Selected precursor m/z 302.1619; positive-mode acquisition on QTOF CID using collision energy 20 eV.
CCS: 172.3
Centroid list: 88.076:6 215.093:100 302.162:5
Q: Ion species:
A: [M+H]+
Q: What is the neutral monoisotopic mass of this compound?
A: 301.1539
Q: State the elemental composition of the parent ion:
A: C15H20N5O2+
Q: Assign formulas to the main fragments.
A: 215.093 C11H11N4O+, 88.076 C4H10NO+
Q: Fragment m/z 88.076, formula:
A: C4H10NO+
Q: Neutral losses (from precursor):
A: C4H9NO (morpholine) to 215.093
Q: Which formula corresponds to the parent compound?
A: C15H19N5O2
Q: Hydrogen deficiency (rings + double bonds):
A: 9
Q: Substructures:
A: urea, benzene ring, morpholine
Q: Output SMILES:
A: O=C(NCCc1nc(-c2ccccc2)n[nH]1)N1CCOCC1
